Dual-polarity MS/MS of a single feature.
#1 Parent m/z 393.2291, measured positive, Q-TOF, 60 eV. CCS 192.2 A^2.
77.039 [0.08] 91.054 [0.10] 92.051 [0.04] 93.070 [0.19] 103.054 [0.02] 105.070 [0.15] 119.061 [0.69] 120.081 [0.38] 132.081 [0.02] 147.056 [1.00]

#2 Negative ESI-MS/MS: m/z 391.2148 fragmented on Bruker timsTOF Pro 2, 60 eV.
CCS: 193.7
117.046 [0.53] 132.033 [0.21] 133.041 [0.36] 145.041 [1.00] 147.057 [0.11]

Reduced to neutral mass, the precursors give 392.2218 from 393.2291 as [M+H]+; 392.2221 from 391.2148 as [M-H]-.
formula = C23H28N4O2
fragments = from the [M+H]+ precursor, 147.056 C8H7N2O+; 120.081 C8H10N+; 119.061 C7H7N2+; 105.070 C8H9+; 93.070 C7H9+
smiles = c1ccc2[nH]c(=O)n(CC(=O)NCc3ccccc3CN3CCCC(C)C3)c2c1
name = N-({2-[(3-methylpiperidin-1-yl)methyl]phenyl}methyl)-2-(2-oxo-2,3-dihydro-1H-1,3-benzodiazol-1-yl)acetamide
